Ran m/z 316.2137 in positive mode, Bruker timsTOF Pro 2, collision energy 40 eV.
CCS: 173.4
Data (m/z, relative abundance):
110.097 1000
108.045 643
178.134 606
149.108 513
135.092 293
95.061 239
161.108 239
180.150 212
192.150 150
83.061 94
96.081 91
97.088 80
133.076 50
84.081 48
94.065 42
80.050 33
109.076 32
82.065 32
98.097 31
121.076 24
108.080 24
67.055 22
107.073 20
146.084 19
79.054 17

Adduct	[M+H]+
Candidate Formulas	C9H27ClFN9 (+0.7 ppm), C17H25N5O (+1.6 ppm), C17H33NS2 (+3.1 ppm), C11H27F2N5O3 (-5.6 ppm), C16H29NO5 (+5.9 ppm); 10 CHNOPSFCl formulas within 10 ppm
Formula	C17H25N5O
Precursor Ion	C17H26N5O+
Rdbe	8
Smiles	Cc1cc[nH]c1C(=O)NCC1CCCN(C)C1c1ccnn1C
